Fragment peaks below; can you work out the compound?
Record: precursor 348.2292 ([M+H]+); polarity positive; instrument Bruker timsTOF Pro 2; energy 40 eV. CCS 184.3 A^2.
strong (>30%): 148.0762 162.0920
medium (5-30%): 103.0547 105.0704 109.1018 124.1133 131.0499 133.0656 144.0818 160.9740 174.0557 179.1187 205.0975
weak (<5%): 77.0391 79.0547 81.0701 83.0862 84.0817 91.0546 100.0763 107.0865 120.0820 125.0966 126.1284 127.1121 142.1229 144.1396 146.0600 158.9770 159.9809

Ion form [M+H]+; neutral M computed as 348.2292 - 1.0073 = 347.2219.
How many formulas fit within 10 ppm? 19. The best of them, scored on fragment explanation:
C12H29N9OS +1.0 ppm, 31%
C19H29N3O3 +3.0 ppm, 93%
C13H30N7O2P +5.9 ppm, 34%
C24H29NO -8.6 ppm, 80%
C16H31ClFN5 -9.4 ppm, 72%
Unlike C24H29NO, C19H29N3O3 can explain m/z 205.0975, namely as C11H13N2O2+.
Assigned: C19H29N3O3; ppm error +3.0; rings + double bonds 7.
Interpreting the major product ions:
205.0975 C11H13N2O2+, loss of C8H17NO
174.0557 C10H8NO2+, loss of C9H22N2O
162.0920 C10H12NO+, loss of C9H18N2O2
148.0762 C9H10NO+, loss of C10H20N2O2
131.0499 C9H7O+, loss of C10H23N3O2
109.1018 C8H13+, loss of C11H17N3O3
105.0704 C8H9+, loss of C11H21N3O3
Final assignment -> 3-[2-({[(2,6-dimethyloxan-4-yl)methyl]carbamoyl}amino)ethyl]-N-methylbenzamide, C19H29N3O3, CNC(=O)c1cccc(CCNC(=O)NCC2CC(C)OC(C)C2)c1
